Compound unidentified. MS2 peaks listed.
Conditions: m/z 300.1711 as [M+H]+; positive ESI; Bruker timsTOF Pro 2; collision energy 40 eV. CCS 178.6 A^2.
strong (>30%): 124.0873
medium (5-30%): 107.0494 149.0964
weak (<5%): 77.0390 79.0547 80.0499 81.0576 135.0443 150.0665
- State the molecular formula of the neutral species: C17H21N3O2
- SMILES: Cc1cc(NC(=O)Cc2cccc(OC(C)C)c2)nnc1C
- Proper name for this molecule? N-(5,6-dimethylpyridazin-3-yl)-2-[3-(propan-2-yloxy)phenyl]acetamide
